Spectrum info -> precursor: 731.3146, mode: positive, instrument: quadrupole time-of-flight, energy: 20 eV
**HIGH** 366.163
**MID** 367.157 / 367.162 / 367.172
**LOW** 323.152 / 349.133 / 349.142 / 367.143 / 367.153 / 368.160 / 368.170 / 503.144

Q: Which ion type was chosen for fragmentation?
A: [2M+H]+
Q: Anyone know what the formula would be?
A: C21H20FN3O2
